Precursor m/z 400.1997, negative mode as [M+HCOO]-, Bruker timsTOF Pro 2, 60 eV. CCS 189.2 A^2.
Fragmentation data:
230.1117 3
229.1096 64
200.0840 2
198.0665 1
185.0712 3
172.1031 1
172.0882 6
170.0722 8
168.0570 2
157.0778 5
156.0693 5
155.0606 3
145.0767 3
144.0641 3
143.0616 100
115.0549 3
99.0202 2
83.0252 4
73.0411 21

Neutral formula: C19H25N5O2. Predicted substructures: amide; urea; benzene ring; pyrazole. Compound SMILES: c1cc(CNC(=O)CNC(=O)NC2CCCCC2)ccc1-c1ccn[nH]1.
